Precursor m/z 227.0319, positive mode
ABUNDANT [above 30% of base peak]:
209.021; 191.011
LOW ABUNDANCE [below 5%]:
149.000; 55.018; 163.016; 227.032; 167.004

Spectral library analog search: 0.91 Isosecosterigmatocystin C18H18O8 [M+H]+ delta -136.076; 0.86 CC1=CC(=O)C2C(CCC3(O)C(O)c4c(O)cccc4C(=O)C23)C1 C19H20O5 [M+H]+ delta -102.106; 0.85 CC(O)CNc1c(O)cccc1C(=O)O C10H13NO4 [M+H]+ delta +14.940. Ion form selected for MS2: [M+H]+. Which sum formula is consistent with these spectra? C6H11O7P. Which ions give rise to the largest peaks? 209.021 C6H10O6P+; 191.011 C6H8O5P+; 149.000 C4H6O4P+. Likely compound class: Dicarboxylic acids and derivatives. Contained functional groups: carboxylic acid. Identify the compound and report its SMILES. O=C(O)CCC(CP(=O)(O)O)C(=O)O. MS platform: Orbitrap ID-X. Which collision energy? 15% (normalized).
